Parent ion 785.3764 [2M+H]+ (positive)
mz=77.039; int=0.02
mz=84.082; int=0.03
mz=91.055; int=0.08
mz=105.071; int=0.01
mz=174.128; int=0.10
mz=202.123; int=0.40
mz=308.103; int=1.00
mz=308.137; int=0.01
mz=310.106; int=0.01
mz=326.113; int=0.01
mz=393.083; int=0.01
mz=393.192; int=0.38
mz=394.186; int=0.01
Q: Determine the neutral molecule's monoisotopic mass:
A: 392.1848
Q: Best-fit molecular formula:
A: C22H24N4O3
Q: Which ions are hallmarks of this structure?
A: 91.055 = benzyl/tropylium, 84.082 = tetrahydropyridinium (piperidine type)
Q: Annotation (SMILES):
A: Cc1cc(C(=O)NCc2ccc(C(=O)N3CCCCC3)cc2)c2c(C)noc2n1
Q: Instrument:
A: Bruker timsTOF Pro 2
Q: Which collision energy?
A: 60 eV
Q: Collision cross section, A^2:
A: 273.9
